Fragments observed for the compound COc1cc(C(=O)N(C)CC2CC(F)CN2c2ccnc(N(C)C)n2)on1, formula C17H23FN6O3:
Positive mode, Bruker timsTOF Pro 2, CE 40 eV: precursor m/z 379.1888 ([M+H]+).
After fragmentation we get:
122.072:16 123.077:10 126.019:23 151.099:11 152.106:7 164.107:18 177.114:7 189.114:13 201.114:10 203.130:93 209.120:12 210.128:47 223.136:100 379.191:28
